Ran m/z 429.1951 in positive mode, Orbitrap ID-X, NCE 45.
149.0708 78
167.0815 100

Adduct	[M+H]+
Candidate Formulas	C22H28N4O3S (-0.9 ppm), C13H28N6O10 (+2.6 ppm), C17H31F3N4OS2 (-3.1 ppm), C16H34Cl2N6OS (-3.2 ppm); 74 CHNOPSFCl formulas within 5 ppm
Formula	C22H28N4O3S
Fragments	149.0708 C8H9N2O+
Smiles	O=C(c1cc2n(n1)CCCC2)N1CCN(S(=O)(=O)c2ccc3c(c2)CCCC3)CC1
